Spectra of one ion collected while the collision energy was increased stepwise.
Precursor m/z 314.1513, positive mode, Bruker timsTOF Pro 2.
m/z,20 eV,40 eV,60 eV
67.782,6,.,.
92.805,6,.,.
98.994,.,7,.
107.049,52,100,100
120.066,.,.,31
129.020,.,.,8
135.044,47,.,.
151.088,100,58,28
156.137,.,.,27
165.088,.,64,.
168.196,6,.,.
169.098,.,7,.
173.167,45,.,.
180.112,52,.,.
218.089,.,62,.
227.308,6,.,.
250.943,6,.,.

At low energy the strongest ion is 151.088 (C8H11N2O+), but at high energy 107.049 (C7H7O+) outgrows it.
Adduct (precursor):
[M+H]+
Major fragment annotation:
180.112 C9H14N3O+, 151.088 C8H11N2O+, 135.044 C8H7O2+, 107.049 C7H7O+
Elemental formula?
C17H19N3O3
What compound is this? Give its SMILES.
COCc1ncc2c(n1)CCN(Cc1ccc(C(=O)O)cc1)C2
